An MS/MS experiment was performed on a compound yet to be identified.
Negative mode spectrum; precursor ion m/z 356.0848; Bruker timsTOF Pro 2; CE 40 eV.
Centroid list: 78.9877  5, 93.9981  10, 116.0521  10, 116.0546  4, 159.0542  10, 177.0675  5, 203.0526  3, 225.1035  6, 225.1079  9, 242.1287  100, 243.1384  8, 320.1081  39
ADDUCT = [M+Cl]-
PRECURSOR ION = C15H19ClN3O3S-
FORMULA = C15H19N3O3S
RDBE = 8
SMILES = CS(=O)(=O)N1CCCC(NC(=O)c2cc3ccccc3[nH]2)C1
